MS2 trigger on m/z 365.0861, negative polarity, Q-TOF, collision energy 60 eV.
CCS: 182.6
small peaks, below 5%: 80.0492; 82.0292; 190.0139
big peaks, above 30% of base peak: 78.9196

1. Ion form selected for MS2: [M-H]-
2. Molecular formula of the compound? C17H23BrN2O2
3. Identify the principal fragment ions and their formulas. 78.9196 Br-
4. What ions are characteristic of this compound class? 78.9196 = bromide
5. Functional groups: alcohol; urea; benzene ring; pyrrolidine; aryl bromide
6. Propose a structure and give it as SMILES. CC1(O)CCN(C(=O)NC(c2ccc(Br)cc2)C2CCC2)C1
